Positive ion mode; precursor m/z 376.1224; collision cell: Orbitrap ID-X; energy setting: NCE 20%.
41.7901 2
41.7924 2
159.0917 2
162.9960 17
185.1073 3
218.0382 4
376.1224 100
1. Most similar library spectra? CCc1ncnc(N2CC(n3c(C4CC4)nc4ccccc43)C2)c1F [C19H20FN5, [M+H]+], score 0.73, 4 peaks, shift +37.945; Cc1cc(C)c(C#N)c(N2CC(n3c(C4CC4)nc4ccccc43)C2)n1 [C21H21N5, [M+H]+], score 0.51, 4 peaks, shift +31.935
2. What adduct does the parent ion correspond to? [M+H]+
3. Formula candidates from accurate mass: C20H17N5OS (-0.7 ppm), C14H22ClF4N3S (-2.1 ppm), C10H23FN5O5PS (+2.6 ppm), C9H20ClF2N9OS (-4.5 ppm), C11H16F2N9O2P (+5.0 ppm); 51 CHNOPSFCl formulas within 5 ppm
4. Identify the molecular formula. C20H17N5OS
5. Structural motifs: amide, benzene ring, imidazole
6. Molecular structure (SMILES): N1(C(=O)c2ccc3nsnc3c2)CC(n2c(C3CC3)nc3ccccc32)C1
